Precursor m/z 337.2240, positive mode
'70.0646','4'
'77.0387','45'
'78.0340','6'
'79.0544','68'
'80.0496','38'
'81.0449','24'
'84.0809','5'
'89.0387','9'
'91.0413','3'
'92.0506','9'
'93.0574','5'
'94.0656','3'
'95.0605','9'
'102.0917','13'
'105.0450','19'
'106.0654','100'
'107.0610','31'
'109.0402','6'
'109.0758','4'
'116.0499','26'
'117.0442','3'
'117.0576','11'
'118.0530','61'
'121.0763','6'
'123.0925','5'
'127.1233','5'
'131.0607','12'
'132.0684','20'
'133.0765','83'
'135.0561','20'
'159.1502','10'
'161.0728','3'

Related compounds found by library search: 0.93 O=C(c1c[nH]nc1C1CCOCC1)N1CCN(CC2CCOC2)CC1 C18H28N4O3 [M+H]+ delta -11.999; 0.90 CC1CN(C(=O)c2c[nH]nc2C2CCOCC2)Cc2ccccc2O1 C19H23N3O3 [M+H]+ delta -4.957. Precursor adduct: [M+H]+. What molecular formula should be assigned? C17H28N4O3. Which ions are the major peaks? 133.0765 C8H9N2+, 118.0530 C7H6N2+, 106.0654 C7H8N+, 80.0496 C5H6N+, 79.0544 C6H7+. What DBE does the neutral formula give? 6. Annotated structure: COCCN1CCN(C(=O)c2c[nH]nc2C2CCOCC2)CC1C. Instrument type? Bruker timsTOF Pro 2. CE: 60 eV. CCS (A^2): 187.8.
